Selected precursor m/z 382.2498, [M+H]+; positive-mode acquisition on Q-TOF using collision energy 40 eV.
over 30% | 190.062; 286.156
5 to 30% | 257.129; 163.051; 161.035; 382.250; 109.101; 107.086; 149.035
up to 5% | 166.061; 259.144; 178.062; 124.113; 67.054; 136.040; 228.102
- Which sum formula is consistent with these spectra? C23H31N3O2
- Structure, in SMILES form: O=C(c1cncc(C(=O)N2CCC23CCCCC3)c1)N1CCC12CCCCC2
